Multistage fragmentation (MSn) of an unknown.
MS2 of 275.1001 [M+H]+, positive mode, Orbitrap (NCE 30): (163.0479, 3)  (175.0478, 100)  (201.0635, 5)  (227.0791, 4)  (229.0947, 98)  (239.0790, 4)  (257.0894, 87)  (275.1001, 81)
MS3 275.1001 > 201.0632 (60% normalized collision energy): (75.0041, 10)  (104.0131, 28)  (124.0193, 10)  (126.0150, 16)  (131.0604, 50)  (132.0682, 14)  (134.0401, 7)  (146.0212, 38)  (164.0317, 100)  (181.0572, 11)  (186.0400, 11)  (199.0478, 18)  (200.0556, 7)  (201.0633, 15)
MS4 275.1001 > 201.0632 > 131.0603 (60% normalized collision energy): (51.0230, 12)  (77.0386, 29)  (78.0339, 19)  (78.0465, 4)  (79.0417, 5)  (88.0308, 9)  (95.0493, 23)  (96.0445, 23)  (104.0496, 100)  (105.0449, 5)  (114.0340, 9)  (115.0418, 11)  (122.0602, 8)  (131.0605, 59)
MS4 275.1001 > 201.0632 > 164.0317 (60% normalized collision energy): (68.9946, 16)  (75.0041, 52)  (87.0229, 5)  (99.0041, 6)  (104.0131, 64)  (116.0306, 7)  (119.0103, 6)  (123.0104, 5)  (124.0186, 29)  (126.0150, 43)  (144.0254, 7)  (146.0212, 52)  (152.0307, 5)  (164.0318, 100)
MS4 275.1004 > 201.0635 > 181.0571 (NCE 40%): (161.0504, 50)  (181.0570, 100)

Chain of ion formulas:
C12H14F3N2O2+ -(C3H6O2)-> C9H8F3N2+ -(CHF3)-> C8H7N2+
C12H14F3N2O2+ -(C3H6O2)-> C9H8F3N2+ -(FH4N)-> C9H4F2N+
C12H14F3N2O2+ -(C3H6O2)-> C9H8F3N2+ -(FH)-> C9H7F2N2+
Determine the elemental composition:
C12H13F3N2O2
Which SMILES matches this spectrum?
O=C(O)C1CCN(c2ccc(C(F)(F)F)cn2)CC1
